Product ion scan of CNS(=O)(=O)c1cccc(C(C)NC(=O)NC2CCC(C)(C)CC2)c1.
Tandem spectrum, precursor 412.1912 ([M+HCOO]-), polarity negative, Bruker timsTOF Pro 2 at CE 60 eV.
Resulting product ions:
63.9632	7	O2S-
64.9705	12	HO2S-
93.9974	100	CH4NO2S-
104.0510	34
132.0809	13	C9H10N-
133.0764	4	C8H9N2-
146.0240	5
149.1088	76	C9H13N2-
170.0288	22	C7H8NO2S-
184.0439	6	C8H10NO2S-
196.0444	30	C9H10NO2S-
211.0535	6	C9H11N2O2S-
213.0703	86	C9H13N2O2S-
239.0490	10	C10H11N2O3S-
Ion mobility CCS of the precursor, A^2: 199.8
